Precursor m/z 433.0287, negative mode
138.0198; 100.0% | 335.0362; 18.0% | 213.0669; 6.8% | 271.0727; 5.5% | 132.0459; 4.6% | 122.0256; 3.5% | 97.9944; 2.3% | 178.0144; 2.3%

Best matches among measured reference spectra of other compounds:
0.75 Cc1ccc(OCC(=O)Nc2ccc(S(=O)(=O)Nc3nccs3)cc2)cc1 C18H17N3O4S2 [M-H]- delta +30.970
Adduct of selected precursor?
[M-H]-
Monoisotopic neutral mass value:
434.0355
Write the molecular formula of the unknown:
C17H14N4O6S2
Assign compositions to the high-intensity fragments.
335.0362 C14H11N2O6S-, 271.0727 C14H11N2O4-, 138.0198 C6H4NO3-
m/z 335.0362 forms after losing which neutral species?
C3H2N2S
Proposed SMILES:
O=C(COc1ccc([N+](=O)[O-])cc1)Nc1ccc(S(=O)(=O)Nc2nccs2)cc1
What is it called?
2-(4-nitrophenoxy)-N-{4-[(1,3-thiazol-2-yl)sulfamoyl]phenyl}acetamide
Instrument:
Bruker timsTOF Pro 2
CE:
40 eV
CCS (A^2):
195.6
